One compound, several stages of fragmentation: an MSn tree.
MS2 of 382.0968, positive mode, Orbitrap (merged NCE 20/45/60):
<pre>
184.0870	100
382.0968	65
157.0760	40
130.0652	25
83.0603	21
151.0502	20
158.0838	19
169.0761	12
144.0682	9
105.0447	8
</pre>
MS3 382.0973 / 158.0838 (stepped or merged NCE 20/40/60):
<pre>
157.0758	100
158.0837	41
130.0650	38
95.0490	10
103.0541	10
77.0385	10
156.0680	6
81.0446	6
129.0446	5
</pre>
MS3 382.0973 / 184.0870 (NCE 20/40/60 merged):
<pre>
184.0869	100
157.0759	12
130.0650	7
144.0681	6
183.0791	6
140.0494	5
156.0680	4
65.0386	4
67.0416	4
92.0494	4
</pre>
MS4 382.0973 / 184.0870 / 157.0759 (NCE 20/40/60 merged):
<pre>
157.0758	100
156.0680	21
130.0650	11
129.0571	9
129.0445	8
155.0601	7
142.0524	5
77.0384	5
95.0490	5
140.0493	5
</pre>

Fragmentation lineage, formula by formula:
C18H16N5O3S+, minus C8H6N3O3S gives C10H10N2+
C18H16N5O3S+, minus C7H6N2O3S gives C11H10N3+, minus CHN gives C10H9N2+
{"adduct": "[M+H]+", "formula": "C18H15N5O3S", "smiles": "O=c1[nH]c2ccc(S(=O)(=O)N3Cc4cnn(-c5ccccc5)c4C3)cc2[nH]1"}
